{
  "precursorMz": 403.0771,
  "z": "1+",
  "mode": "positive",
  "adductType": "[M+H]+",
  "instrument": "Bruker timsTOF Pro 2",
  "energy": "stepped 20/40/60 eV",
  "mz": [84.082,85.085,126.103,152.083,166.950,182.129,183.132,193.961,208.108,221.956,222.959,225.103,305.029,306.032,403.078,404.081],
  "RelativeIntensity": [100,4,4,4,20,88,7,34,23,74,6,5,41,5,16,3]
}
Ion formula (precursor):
C18H20BrN4O2+
Identify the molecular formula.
C18H19BrN4O2
Which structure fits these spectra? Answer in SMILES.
C(C)c1nc(C2CCCCN2C(=O)c2[nH]c3ccccc3c2Br)no1
